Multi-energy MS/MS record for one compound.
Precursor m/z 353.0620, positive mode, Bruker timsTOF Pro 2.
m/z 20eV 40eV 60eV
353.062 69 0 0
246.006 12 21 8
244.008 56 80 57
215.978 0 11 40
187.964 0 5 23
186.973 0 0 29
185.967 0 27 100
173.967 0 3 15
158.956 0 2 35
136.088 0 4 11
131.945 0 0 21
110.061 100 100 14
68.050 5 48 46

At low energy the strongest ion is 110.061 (C6H8NO+), but at high energy 185.967 (C5H5BrN3+) outgrows it.
- Which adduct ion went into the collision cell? [M+H]+
- Give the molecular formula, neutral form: C14H17BrN4O2
- Proposed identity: 5-bromo-4-{3-[(3,5-dimethyl-1,2-oxazol-4-yl)methoxy]pyrrolidin-1-yl}pyrimidine
- Putative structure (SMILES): Cc1noc(C)c1COC1CCN(c2ncncc2Br)C1
